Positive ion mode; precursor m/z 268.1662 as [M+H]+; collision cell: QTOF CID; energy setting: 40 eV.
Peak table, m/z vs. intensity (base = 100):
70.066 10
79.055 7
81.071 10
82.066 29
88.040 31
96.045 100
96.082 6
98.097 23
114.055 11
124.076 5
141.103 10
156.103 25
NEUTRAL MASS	267.1583
FRAGMENTS	156.103 C8H14NO2+, 141.103 C7H13N2O+, 98.097 C6H12N+, 96.045 C5H6NO+, 82.066 C5H8N+, 81.071 C6H9+, 79.055 C6H7+, 70.066 C4H8N+
FORMULA	C13H21N3O3
RDBE	5
SMILES	COC1(C)CCN(C(=O)NCc2ncoc2C)CC1
